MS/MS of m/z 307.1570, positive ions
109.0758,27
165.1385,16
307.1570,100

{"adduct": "[M+H]+", "candidate_formulas": "C17H23ClN2O (-0.5 ppm), C10H22F4N4S (-1.3 ppm), C12H20F2N4O3 (-2.0 ppm), C15H27FOS2 (+3.2 ppm), C14H24ClFN2O2 (-4.3 ppm); 13 CHNOPSFCl formulas within 5 ppm", "formula": "C17H23ClN2O", "precursor_ion": "C17H24ClN2O+", "groups": "benzene ring, pyrazole, aryl chloride", "smiles": "C(CCOc1ccc(C)cc1Cl)CCc1c(C)n[nH]c1C", "instrument": "Orbitrap ID-X", "collision_energy": "NCE 20%"}
